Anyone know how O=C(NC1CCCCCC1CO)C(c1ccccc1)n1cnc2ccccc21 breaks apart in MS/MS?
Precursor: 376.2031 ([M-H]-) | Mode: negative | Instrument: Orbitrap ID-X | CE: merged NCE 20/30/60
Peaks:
M/Z: 41.9981 44.0137 102.0343 123.0812 129.0454 147.0558 168.1025 207.0925 376.2033
rel. int.: 4 4 9 9 6 11 27 100 8
